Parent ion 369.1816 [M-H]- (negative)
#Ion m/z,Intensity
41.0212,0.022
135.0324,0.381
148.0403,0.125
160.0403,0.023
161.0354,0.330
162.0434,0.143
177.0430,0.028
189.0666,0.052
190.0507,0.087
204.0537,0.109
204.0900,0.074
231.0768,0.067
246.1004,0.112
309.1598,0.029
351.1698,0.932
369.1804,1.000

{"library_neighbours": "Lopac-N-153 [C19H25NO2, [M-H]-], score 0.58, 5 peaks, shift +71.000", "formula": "C21H26N2O4", "fragments": "351.1698 C21H23N2O3-; 246.1004 C13H14N2O3-; 204.0537 C10H8N2O3-; 190.0507 C10H8NO3-; 162.0434 C8H6N2O2-; 161.0354 C8H5N2O2-; 148.0403 C8H6NO2-; 135.0324 C7H5NO2-", "neutral_losses": "H2O (water) to 351.1698", "class": "Organoheterocyclic compounds > Benzoxazines > Benzoxazinones", "smiles": "C1(=O)COc2c(C(O)CNC(C)(C)Cc3ccccc3C)ccc(O)c2N1", "instrument": "Orbitrap ID-X", "collision_energy": "stepped or merged NCE 20/30/60"}
